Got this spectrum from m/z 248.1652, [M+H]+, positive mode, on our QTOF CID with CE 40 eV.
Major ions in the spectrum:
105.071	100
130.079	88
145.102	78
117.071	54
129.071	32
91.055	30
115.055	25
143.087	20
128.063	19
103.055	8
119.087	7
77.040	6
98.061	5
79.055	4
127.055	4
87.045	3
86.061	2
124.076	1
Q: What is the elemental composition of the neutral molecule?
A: C15H21NO2
Q: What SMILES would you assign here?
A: Cc1ccccc1C1CCCN1CCCC(=O)O
